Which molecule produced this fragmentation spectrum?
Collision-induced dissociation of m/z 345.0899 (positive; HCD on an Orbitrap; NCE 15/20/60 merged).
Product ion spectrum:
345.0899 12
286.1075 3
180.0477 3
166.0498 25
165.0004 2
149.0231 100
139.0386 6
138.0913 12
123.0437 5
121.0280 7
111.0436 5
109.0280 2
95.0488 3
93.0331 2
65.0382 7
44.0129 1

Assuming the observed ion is [M+H]+, M is 345.0899 - 1.0073 = 344.0826 Da.
5 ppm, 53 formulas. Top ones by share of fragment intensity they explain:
C12H17ClN6O2S +1.2 ppm, 99%
C17H16N2O4S -1.3 ppm, 100%
C11H17N6O3PS +1.7 ppm, 99%
Equal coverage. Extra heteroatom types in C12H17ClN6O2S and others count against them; C17H16N2O4S stands (-1.3 ppm, RDBE 11).
Observed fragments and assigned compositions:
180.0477 C9H10NOS+, loss of C8H7NO3
166.0498 C8H8NO3+, loss of C9H9NOS
149.0231 C8H5O3+, loss of C9H12N2OS
138.0913 C8H12NO+, loss of C9H5NO3S
123.0437 C7H7O2+, loss of C10H10N2O2S
121.0280 C7H5O2+, loss of C10H12N2O2S
65.0382 C5H5+, loss of C12H12N2O4S
Structural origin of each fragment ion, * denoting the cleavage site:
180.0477 *C(=S)Nc1cc(C)cc(C)c1O
166.0498 *NC(=O)c1ccc2c(c1)OCO2
149.0231 *C(=O)c1ccc2c(c1)OCO2
138.0913 *Nc1cc(C)cc(C)c1O
Everything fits Cc1cc(C)c(O)c(NC(=S)NC(=O)c2ccc3c(c2)OCO3)c1, a C17H16N2O4S molecule.
